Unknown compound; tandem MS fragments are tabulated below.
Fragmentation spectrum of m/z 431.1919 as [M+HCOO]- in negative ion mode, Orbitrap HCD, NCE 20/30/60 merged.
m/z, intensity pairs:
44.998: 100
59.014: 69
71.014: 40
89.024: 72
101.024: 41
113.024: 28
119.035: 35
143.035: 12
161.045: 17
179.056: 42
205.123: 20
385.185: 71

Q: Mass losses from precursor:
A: CH2O2 (formic acid from the adduct) to 385.185
Q: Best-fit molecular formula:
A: C19H30O8
Q: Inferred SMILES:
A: C(=CC(CO)OC1OC(CO)C(O)C(O)C1O)C1C(C)=CC(=O)CC1(C)C
